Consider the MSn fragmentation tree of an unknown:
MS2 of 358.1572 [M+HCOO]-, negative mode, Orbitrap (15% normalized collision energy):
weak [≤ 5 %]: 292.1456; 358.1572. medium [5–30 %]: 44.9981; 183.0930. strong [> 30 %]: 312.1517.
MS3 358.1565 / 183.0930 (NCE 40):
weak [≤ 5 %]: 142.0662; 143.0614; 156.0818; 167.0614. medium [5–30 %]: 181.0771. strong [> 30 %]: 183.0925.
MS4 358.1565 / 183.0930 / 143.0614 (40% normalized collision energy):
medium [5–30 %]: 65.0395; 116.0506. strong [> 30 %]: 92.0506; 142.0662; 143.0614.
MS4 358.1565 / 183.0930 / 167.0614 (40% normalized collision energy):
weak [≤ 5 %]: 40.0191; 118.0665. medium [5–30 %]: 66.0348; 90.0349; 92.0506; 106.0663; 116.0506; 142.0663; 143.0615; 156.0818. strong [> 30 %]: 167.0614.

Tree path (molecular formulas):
C19H21FN3O3-, minus C7H10FNO3 gives C12H11N2-, minus C3H4 gives C9H7N2-
C19H21FN3O3-, minus C7H10FNO3 gives C12H11N2-, minus CH4 gives C11H7N2-
- Provide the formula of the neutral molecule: C18H20FN3O
- Structure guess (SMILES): Cc1cc(NC(=O)NC2CC(C)(F)C2)ccc1-c1ccncc1
